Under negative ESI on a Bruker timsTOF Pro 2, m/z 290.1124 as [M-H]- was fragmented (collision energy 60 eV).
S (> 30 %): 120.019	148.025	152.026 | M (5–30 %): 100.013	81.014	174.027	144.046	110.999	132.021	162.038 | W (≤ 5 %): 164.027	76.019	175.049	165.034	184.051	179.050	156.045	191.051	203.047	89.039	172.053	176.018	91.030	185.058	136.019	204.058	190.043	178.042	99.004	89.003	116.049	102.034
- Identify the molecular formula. C12H16F3N3O2
- Which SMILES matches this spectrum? c1(C(=O)N2CCCOC(C)C2)c(C(F)(F)F)n[nH]c1C
